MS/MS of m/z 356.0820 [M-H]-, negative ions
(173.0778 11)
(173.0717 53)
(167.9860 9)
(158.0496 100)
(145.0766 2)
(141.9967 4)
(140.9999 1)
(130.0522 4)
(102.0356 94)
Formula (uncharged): C18H16ClN3O3
Functional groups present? amide; methoxy; benzene ring; aryl chloride
Structure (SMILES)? COc1ccc(NC(=O)Cc2nn(C)c(=O)c3ccccc23)cc1Cl
Instrument: Bruker timsTOF Pro 2
CE: 40 eV
CCS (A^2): 188.3
